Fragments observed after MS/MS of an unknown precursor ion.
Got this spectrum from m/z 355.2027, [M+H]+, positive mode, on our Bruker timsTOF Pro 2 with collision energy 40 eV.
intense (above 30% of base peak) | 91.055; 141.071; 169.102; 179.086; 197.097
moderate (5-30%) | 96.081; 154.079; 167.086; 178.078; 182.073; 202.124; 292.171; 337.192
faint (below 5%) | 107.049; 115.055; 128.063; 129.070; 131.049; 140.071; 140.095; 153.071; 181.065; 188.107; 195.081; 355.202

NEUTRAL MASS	354.1943
PRECURSOR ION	C21H27N2O3+
FRAGMENTS	202.124 C13H16NO+, 197.097 C14H13O+, 182.073 C13H10O+, 179.086 C14H11+, 169.102 C13H13+, 154.079 C12H10+, 141.071 C11H9+, 91.055 C7H7+
DIAGNOSTIC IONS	91.055 = benzyl/tropylium
FORMULA	C21H26N2O3
RDBE	10
GROUPS	amide; alcohol; tertiary amine; benzene ring; piperidine
SMILES	C1CCC(O)(CC(N)=O)CN1Cc1cccc(OCc2ccccc2)c1
NAME	2-(1-{[3-(benzyloxy)phenyl]methyl}-3-hydroxypiperidin-3-yl)acetamide
